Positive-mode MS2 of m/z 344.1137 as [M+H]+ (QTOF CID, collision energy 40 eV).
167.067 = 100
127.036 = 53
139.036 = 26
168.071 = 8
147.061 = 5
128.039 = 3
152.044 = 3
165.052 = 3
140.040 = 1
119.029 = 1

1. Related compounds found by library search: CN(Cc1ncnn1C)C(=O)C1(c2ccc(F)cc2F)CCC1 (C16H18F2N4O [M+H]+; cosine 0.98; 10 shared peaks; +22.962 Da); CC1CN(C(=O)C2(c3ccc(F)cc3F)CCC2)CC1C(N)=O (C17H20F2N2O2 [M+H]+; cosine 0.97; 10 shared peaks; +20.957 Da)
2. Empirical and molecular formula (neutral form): C16H19F2NO3S
3. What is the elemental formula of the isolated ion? C16H20F2NO3S+
4. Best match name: 1-(2,4-difluorophenyl)-N-[(2S,3S)-2-methyl-1,1-dioxo-1lambda6-thiolan-3-yl]cyclobutane-1-carboxamide
5. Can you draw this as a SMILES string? CC1C(NC(=O)C2(c3ccc(F)cc3F)CCC2)CCS1(=O)=O
